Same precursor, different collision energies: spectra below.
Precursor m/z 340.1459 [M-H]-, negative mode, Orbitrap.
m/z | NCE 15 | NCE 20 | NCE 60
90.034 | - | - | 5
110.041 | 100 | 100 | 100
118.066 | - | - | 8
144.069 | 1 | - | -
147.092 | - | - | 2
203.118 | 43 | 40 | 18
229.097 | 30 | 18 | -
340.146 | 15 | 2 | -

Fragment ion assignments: 229.097 C13H13N2O2-; 203.118 C12H15N2O-; 110.041 C6H5FN-
Which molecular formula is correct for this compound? C19H20FN3O2
SMILES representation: CCC(=O)N1CCc2ccc(NC(=O)Nc3ccccc3F)cc2C1
